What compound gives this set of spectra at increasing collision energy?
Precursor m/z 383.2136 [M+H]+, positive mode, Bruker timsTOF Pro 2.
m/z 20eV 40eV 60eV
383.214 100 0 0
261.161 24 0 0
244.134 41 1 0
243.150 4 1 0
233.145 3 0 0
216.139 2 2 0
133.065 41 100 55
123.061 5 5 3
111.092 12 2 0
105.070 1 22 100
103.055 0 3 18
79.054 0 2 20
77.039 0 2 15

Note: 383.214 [C23H28FN2O2+] is the top peak at low CE, replaced by 105.070 [C8H9+] once the energy is high.
Formula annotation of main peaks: 261.161 C15H21N2O2+; 244.134 C15H18NO2+; 111.092 C6H11N2+; 105.070 C8H9+; 103.055 C8H7+; 79.054 C6H7+; 77.039 C6H5+
Elemental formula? C23H27FN2O2
Annotated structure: Cc1cc(C)cc(C(=O)N2CCCC(C(=O)NC(C)c3cccc(F)c3)C2)c1
